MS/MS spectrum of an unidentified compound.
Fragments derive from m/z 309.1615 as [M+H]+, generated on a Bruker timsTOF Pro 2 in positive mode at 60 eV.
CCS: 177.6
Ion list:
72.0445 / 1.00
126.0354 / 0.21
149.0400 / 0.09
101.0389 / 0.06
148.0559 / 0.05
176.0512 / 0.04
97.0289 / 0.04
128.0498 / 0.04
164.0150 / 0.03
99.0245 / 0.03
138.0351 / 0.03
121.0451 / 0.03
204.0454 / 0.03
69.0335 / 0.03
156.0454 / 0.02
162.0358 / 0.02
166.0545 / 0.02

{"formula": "C16H21FN2O3", "smiles": "CC(C)Oc1ccc(NC(=O)C2(C(=O)N(C)C)CC2)c(F)c1"}
